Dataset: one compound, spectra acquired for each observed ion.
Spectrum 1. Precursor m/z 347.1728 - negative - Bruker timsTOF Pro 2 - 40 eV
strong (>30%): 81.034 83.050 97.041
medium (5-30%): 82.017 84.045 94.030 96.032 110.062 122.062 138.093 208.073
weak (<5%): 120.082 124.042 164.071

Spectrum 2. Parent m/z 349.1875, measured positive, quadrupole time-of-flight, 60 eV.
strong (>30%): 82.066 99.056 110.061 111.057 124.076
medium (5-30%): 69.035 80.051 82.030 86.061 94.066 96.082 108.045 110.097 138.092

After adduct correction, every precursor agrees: 348.1801 from 347.1728 as [M-H]-; 348.1802 from 349.1875 as [M+H]+.
Provide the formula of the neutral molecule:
C17H24N4O4
Top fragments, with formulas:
from the [M+H]+ precursor, 124.076 C7H10NO+; 111.057 C5H7N2O+; 110.061 C6H8NO+; 99.056 C4H7N2O+; 82.066 C5H8N+
Top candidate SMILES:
CCc1noc(CC)c1CC(=O)NC1COCC1Oc1cnn(C)c1
